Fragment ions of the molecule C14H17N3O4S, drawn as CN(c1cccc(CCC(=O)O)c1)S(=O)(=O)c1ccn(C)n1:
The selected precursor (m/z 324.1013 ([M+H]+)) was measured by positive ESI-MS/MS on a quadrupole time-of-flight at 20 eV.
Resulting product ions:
strong (>30%): 161.0843 [C10H11NO+] 179.0948 [C10H13NO2+]
medium (5-30%): 306.0911 [C14H16N3O3S+] 324.1014 [C14H18N3O4S+]
weak (<5%): 134.0969 [C9H12N+] 176.0709 [C10H10NO2+]
Collision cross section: 160.9
